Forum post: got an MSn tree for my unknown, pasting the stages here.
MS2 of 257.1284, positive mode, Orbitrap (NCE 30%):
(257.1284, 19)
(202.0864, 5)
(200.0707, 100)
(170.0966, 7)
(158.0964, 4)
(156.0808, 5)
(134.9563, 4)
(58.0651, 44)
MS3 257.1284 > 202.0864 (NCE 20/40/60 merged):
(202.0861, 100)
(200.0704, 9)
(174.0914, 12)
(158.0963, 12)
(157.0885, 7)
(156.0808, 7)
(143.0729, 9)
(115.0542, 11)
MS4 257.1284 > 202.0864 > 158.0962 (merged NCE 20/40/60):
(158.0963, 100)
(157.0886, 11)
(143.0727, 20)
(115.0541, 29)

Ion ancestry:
C15H17N2O2+ -(C3H5N)-> C12H12NO2+ -(CO2)-> C11H12N+
State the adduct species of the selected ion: [M+H]+
Anyone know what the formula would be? C15H16N2O2
Which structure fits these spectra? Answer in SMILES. CCN1CCc2nc3ccccc3c(C(=O)O)c2C1
